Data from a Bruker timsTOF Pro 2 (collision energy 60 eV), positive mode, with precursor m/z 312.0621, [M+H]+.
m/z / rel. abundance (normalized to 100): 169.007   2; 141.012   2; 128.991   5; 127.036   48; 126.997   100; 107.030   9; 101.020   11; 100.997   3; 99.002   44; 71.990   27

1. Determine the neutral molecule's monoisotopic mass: 311.0540
2. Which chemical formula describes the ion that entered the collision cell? C13H12F2N3O2S+
3. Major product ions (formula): 127.036 C7H5F2+, 99.002 C3H3N2S+
4. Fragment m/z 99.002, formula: C3H3N2S+
5. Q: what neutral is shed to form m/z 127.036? C6H7N3O2S
6. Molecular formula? C13H11F2N3O2S
7. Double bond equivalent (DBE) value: 9
8. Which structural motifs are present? amide, benzene ring, thiazole, aryl fluoride
9. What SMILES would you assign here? CC(=O)Nc1nc(C(=O)NCc2cc(F)cc(F)c2)cs1
